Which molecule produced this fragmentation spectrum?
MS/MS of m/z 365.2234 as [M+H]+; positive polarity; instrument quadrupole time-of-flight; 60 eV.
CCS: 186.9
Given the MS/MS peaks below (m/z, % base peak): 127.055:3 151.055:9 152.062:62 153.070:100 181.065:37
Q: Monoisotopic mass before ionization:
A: 364.2151
Q: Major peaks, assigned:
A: 181.065 C13H9O+, 153.070 C12H9+, 152.062 C12H8+, 151.055 C12H7+
Q: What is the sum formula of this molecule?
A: C23H28N2O2
Q: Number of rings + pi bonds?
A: 11
Q: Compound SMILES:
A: O=C(c1ccccc1-c1ccccc1)N1CCCN(CC2CCCO2)CC1
